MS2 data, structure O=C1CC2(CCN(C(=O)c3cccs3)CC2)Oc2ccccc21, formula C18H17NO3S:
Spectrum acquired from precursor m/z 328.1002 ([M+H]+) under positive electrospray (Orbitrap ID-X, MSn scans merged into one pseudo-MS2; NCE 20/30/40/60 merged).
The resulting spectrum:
110.9897, 1.00 C5H3OS+; 328.0999, 0.35 C18H18NO3S+; 121.0282, 0.28 C7H5O2+; 65.0385, 0.25 C5H5+; 201.0909, 0.21 C13H13O2+; 82.9949, 0.14 C4H3S+; 208.0791, 0.05 C11H14NOS+; 310.0897, 0.04 C18H16NO2S+; 43.0178, 0.03 C2H3O+; 140.0163, 0.03 C6H6NOS+; 93.0334, 0.02 C6H5O+; 173.0960, 0.02 C12H13O+
